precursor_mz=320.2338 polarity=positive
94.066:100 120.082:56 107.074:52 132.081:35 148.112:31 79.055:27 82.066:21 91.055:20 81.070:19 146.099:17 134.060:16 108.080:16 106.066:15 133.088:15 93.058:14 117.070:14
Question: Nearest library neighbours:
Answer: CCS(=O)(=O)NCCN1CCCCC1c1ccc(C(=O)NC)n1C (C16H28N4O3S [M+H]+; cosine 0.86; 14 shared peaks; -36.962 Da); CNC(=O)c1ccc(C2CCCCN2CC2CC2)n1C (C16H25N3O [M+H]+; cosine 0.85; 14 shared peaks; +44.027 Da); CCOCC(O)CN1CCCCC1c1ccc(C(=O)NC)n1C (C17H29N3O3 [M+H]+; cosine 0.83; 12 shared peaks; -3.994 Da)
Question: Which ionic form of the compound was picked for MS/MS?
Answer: [M+H]+
Question: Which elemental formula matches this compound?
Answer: C18H29N3O2
Question: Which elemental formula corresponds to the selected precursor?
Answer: C18H30N3O2+
Question: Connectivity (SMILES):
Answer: CNC(=O)c1ccc(C2CCCCN2CC2CCCCO2)n1C
Question: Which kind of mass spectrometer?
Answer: Bruker timsTOF Pro 2
Question: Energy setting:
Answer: 60 eV
Question: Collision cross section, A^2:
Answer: 176.5
